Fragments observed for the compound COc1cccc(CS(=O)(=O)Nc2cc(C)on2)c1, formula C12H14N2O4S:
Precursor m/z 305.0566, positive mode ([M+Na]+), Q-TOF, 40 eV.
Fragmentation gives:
peakList <- data.frame(mz_values = c(121.066, 91.056, 77.039, 114.090, 78.047, 106.040, 207.074, 72.046),
  intensity_values = c(100, 26, 15, 8, 3, 3, 3, 2),
  ann = c("C8H9O+", "C7H7+", "C6H5+", NA, "C6H6+", "C7H6O+", NA, NA))
CCS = 161.5
